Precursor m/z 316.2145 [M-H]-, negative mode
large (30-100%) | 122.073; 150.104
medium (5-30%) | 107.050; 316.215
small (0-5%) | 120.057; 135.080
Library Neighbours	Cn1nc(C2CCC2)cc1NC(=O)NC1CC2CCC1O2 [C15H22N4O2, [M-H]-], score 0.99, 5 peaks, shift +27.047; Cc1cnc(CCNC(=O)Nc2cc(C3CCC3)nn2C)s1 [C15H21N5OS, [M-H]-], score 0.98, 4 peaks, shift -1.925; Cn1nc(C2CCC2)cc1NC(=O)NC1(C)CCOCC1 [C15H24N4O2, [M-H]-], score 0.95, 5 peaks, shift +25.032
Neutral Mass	317.2216
Formula	C17H27N5O
Groups	tertiary amine, urea, piperidine, pyrazole
Smiles	Cn1nc(C2CCC2)cc1NC(=O)NC1CCN(C2CC2)CC1
Instrument	Bruker timsTOF Pro 2
Collision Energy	stepped 20/40/60 eV
Ccs	195.5
